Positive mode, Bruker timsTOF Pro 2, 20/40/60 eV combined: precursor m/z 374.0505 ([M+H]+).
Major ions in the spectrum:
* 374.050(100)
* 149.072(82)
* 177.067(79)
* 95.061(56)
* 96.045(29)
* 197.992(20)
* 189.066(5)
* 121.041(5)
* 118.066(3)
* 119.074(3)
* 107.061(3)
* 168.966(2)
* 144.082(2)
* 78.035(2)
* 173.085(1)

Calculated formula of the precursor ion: C17H17BrN3O2+
Seeing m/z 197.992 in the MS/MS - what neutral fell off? C9H8N2O2
What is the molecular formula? C17H16BrN3O2
Can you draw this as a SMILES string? Cc1cc(N2CC(C(=O)Nc3ccncc3)CC2=O)ccc1Br
